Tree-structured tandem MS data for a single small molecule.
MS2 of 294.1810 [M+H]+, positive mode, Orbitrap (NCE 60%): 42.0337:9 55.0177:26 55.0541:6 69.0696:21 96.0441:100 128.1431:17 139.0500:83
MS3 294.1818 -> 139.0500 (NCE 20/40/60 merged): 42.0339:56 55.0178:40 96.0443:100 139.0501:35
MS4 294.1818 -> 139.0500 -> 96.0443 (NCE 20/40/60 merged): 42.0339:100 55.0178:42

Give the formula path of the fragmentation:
C15H24N3O3+ -(C9H17NO)-> C6H7N2O2+ -(CHNO)-> C5H6NO+
Formula	C15H23N3O3
Smiles	Cc1[nH]c(=O)[nH]c(=O)c1CC(=O)N1CC(C)CCCC1C
